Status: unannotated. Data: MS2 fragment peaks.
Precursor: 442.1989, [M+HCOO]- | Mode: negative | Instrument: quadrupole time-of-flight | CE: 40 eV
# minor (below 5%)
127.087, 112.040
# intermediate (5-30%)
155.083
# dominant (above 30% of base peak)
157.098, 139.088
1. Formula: C22H27N3O4
2. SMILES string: CNC(=O)CC1CN(C(=O)NCc2ccc(-c3cccc(OC)c3)cc2)CC1O
